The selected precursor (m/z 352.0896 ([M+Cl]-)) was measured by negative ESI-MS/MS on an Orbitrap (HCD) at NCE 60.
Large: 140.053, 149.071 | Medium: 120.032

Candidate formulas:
C16H16F5N (-0.3 ppm), C16H19N3O2S (+1.3 ppm), C14H24NO3PS (-3.9 ppm); 23 CHNOPSFCl formulas within 5 ppm
Candidate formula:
C16H19N3O2S
Structure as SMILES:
c1cc(NC(=O)Nc2sc(C)c(CC)c2C(N)=O)ccc1C
